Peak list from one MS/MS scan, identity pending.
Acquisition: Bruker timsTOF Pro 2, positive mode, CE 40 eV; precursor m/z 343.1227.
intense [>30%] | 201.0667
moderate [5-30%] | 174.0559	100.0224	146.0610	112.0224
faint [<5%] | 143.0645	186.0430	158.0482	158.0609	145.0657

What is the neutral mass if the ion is [M+H]+? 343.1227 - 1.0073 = 342.1154 Da.
How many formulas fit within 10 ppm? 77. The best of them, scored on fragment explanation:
C10H18N10S2 -0.9 ppm, 100%
C17H18N4O2S +1.1 ppm, 100%
C12H19ClN8S +3.6 ppm, 100%
C14H16F2N4O4 +4.3 ppm, 100%
Spectrum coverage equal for C17H18N4O2S and C10H18N10S2. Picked C17H18N4O2S, +1.1 ppm, RDBE 11.
Peak-by-peak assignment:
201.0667 C11H9N2O2+, loss of C6H10N2S
186.0430 C10H6N2O2+, loss of C7H13N2S
143.0645 C6H11N2S+, loss of C11H8N2O2
112.0224 C5H6NS+, loss of C12H13N3O2
100.0224 C4H6NS+, loss of C13H13N3O2
It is 3-(4-methoxyphenyl)-N-methyl-N-[(4-methyl-1,3-thiazol-2-yl)methyl]-1H-pyrazole-4-carboxamide, C17H18N4O2S; SMILES string COc1ccc(-c2n[nH]cc2C(=O)N(C)Cc2nc(C)cs2)cc1.
